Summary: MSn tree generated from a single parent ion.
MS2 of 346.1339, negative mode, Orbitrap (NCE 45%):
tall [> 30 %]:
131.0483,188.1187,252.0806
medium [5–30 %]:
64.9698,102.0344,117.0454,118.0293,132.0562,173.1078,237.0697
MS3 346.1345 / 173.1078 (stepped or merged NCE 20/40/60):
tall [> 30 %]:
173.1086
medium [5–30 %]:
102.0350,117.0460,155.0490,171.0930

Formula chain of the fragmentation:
C16H20N5O2S-, minus C5H7N3O2S gives C11H13N2-
What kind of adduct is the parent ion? [M-H]-
What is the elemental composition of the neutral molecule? C16H21N5O2S
Inferred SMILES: CCCCNc1cc(C#N)ccc1S(=O)(=O)NCCc1cn[nH]c1
